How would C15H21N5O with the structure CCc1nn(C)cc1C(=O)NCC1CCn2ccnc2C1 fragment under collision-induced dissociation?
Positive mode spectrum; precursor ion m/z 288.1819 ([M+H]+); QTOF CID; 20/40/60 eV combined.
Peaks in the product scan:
M/Z:
81.045,82.029,92.050,109.077,119.061,120.068,121.077,122.048,135.093,137.072,178.098,270.172,288.183
Abund:
0.02,0.02,0.03,0.08,0.05,0.03,0.06,0.03,0.09,1.00,0.02,0.03,0.69
ion:
C4H5N2+,C4H4NO+,C6H6N+,C6H9N2+,C7H7N2+,C7H8N2+,C7H9N2+,-,C8H11N2+,C7H9N2O+,C9H12N3O+,C15H20N5+,C15H22N5O+
